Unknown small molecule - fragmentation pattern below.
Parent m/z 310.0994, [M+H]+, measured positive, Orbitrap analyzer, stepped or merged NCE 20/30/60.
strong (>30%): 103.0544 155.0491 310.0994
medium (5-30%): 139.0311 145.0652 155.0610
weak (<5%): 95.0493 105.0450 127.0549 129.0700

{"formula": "C19H16ClNO", "name": "N-[2-(3-chlorophenyl)ethyl]-1-naphthamide", "smiles": "O=C(NCCc1cccc(Cl)c1)c1cccc2ccccc12"}
